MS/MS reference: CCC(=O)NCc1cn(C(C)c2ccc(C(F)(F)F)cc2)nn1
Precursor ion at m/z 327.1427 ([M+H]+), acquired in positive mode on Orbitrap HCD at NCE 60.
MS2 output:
44.0495 8 C2H6N+
54.0338 95 C3H4N+
57.0334 11 C3H5O+
71.0603 2
82.0398 19 C3H4N3+
99.0664 76 C3H7N4+
133.0447 100 C9H6F+
153.0509 55 C9H7F2+
173.0572 17 C9H8F3+
211.0603 2
